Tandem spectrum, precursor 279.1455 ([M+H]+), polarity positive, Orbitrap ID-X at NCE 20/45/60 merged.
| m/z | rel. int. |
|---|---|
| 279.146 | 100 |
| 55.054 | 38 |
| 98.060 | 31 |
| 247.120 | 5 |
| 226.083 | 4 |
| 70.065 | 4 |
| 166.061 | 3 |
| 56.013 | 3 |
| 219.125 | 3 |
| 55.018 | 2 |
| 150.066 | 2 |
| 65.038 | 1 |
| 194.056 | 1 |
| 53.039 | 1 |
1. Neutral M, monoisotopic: 278.1379
2. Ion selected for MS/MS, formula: C13H19N4O3+
3. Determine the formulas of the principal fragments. 247.120 C12H15N4O2+, 98.060 C5H8NO+, 70.065 C4H8N+, 55.054 C4H7+
4. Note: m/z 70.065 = C4H8N+
5. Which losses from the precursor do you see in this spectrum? CH4O (methanol) to 247.120
6. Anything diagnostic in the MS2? 70.065 = pyrrolinium (proline/pyrrolidine immonium)
7. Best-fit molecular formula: C13H18N4O3
8. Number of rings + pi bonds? 7
9. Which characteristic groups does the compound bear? ester, amide, methoxy, pyrrolidine
10. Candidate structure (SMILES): O=C(OC)C1CCc2nnc(C(=O)N3CCCC3)n2C1
